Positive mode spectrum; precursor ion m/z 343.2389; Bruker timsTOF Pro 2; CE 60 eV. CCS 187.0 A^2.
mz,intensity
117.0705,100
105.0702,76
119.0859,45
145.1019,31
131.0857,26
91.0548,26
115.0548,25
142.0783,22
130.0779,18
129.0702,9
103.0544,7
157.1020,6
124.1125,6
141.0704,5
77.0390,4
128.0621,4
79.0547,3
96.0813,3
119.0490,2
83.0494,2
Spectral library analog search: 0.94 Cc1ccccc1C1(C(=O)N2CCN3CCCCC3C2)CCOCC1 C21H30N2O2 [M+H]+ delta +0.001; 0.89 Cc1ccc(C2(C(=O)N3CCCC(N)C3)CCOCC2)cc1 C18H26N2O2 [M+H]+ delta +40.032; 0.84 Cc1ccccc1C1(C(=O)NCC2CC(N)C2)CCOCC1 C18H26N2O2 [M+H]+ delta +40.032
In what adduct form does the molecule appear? [M+H]+
Possible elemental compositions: C13H32ClFN6O (+1.8 ppm), C21H30N2O2 (+2.6 ppm), C15H32F2N2O4 (-4.1 ppm), C18H34ClF3 (+4.4 ppm); 21 CHNOPSFCl formulas within 10 ppm
Predicted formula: C21H30N2O2
Ring/double-bond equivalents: 8
Annotation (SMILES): Cc1ccc(C2(C(=O)NC3CCN(C4CC4)CC3)CCOCC2)cc1
